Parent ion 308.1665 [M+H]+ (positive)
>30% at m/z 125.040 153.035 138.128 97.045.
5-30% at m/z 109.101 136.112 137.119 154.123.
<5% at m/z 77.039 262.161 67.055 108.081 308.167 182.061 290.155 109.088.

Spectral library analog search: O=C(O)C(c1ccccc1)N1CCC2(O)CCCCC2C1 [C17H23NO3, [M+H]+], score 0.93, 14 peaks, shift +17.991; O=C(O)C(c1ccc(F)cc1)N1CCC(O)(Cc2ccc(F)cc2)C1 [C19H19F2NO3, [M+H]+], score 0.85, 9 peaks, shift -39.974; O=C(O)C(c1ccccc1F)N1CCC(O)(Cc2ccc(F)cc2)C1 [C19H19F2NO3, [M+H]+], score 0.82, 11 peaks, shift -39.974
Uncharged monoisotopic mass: 307.1584
Suggest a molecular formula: C17H22FNO3
Which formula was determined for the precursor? C17H23FNO3+
Label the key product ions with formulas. 154.123 C9H16NO+; 153.035 C8H6FO2+; 138.128 C9H16N+; 137.119 C9H15N+; 136.112 C9H14N+; 125.040 C7H6FO+; 109.101 C8H13+; 97.045 C6H6F+
Peaks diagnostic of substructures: 77.039 = phenyl
Q: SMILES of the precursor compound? O=C(O)C(c1ccc(F)cc1)N1CCC2(O)CCCCC2C1
Any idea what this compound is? rac-2-[(4aR,8aR)-4a-hydroxy-decahydroisoquinolin-2-yl]-2-(4-fluorophenyl)acetic acid
Which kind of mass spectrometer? Bruker timsTOF Pro 2
Collision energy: 40 eV
CCS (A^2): 169.3
